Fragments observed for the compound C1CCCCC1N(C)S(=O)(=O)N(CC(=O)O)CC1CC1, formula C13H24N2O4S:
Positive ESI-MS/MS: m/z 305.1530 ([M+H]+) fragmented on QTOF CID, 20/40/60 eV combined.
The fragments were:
Intense, over 30%: 76.0393 123.0228 130.0867 169.0284 181.0280 223.0747
Moderate, 5 to 30%: 83.0854 84.0804 88.0392 93.9958 148.0433 177.0699
Ion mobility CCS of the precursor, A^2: 165.2
